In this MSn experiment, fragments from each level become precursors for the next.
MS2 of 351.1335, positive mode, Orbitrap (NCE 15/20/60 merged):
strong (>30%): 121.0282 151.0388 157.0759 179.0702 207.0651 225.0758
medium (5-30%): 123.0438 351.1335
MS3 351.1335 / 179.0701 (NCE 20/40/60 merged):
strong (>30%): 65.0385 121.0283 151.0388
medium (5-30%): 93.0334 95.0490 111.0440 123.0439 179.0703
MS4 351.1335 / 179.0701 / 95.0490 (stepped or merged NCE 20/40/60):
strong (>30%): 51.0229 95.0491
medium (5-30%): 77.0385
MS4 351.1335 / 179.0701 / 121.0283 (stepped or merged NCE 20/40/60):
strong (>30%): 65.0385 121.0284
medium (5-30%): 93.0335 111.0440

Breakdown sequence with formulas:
C20H19N2O4+, minus C10H8N2O gives C10H11O3+, minus C4H4O2 gives C6H7O+
C20H19N2O4+, minus C10H8N2O gives C10H11O3+, minus C3H6O gives C7H5O2+
1. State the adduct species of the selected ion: [M+H]+
2. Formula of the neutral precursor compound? C20H18N2O4
3. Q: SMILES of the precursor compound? CCOC(=O)COc1ccccc1C(=O)c1cnn(-c2ccccc2)c1
